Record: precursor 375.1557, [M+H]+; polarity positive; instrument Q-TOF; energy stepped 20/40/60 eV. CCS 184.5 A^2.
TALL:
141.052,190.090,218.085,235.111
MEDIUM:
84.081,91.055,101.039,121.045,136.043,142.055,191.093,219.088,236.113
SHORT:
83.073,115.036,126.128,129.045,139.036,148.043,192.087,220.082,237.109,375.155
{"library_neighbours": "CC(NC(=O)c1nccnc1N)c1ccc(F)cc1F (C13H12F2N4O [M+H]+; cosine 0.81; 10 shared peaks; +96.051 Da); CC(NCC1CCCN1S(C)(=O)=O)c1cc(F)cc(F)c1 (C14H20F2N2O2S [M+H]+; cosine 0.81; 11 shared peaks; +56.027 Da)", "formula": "C17H24F2N2O3S", "precursor_ion": "C17H25F2N2O3S+", "smiles": "CCCS(=O)(=O)N1CCCC(C(=O)NC(C)c2ccc(F)c(F)c2)C1"}
